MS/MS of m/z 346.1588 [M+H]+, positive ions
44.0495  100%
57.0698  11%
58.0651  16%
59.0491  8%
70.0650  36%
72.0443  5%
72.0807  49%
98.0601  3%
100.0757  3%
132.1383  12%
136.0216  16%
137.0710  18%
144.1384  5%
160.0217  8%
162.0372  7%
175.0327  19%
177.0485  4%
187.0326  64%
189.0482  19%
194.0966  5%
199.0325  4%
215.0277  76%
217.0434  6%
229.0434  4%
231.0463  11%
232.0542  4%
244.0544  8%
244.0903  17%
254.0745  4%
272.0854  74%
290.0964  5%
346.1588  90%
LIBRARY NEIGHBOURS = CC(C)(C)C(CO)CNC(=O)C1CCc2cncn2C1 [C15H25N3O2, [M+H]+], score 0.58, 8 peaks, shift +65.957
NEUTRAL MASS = 345.1511
CANDIDATE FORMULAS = C13H26F2NO5P (-0.4 ppm), C14H26ClF2NO4 (-0.9 ppm), C18H23N3O2S (+1.2 ppm), C9H24ClN7O5 (-3.5 ppm); 28 CHNOPSFCl formulas within 5 ppm
FORMULA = C18H23N3O2S
PRECURSOR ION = C18H24N3O2S+
SMILES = CCCCOCCCN1CC(=O)C(c2nc3ccccc3s2)=C1N
NAME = (Chimeric precursor selection)
INSTRUMENT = Orbitrap ID-X
COLLISION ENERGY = 45% (normalized)
